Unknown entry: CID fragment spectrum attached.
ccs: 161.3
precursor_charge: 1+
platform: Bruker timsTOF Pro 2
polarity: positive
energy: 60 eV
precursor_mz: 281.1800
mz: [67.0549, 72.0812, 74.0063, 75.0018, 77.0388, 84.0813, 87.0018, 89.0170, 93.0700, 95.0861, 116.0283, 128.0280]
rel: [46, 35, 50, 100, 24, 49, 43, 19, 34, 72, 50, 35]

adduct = [M+H]+
formula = C14H24N4S
smiles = Cc1nsc(NCC2CCCCC2N2CCCC2)n1
